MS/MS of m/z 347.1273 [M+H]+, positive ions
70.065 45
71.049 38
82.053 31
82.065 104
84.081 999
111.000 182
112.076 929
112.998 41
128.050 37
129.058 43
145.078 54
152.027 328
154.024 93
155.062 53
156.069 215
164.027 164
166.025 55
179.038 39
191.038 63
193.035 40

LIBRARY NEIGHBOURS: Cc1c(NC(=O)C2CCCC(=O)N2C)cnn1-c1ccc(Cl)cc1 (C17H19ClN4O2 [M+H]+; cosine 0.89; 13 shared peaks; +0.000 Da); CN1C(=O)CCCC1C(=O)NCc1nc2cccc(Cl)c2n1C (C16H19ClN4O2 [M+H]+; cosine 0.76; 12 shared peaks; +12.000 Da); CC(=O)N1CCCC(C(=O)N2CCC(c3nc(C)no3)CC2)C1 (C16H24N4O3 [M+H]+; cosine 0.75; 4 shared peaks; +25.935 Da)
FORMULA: C17H19ClN4O2
DIAGNOSTIC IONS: 84.081 = tetrahydropyridinium (piperidine type)
SMILES: Cc1c(NC(=O)C2CCCC(=O)N2C)cnn1-c1cccc(Cl)c1
INSTRUMENT: Bruker timsTOF Pro 2
COLLISION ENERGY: 60 eV
CCS: 188.0
